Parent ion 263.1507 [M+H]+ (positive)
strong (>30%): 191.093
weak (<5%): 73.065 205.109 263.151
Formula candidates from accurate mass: C13H18N4O2 (+1.7 ppm), C13H26OS2 (+3.5 ppm), C11H23N2O3P (-4.6 ppm), C12H22O6 (+6.8 ppm); 8 CHNOPSFCl formulas within 10 ppm. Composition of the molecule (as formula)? C13H18N4O2. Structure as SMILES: COC(C)(C)c1noc(-c2cncc(N(C)C)c2)n1. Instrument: Bruker timsTOF Pro 2. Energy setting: 20 eV. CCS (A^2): 169.9.
